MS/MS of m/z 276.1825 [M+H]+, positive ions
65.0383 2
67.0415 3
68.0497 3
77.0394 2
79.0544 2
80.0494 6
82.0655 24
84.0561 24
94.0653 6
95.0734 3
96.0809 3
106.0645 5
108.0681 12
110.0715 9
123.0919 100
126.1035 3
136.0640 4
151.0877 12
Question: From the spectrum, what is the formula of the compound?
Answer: C14H21N5O
Question: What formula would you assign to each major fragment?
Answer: 151.0877 C8H11N2O+; 123.0919 C7H11N2+; 110.0715 C5H8N3+; 108.0681 C6H8N2+; 106.0645 C7H8N+; 94.0653 C6H8N+; 84.0561 C3H6N3+; 80.0494 C5H6N+
Question: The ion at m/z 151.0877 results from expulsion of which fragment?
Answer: C6H11N3
Question: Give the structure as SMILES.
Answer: c1(C)c(CC(=O)Nc2cc(C(C)C)n[nH]2)c(C)nn1C
Question: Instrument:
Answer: Bruker timsTOF Pro 2
Question: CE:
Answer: 60 eV
Question: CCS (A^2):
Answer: 173.4
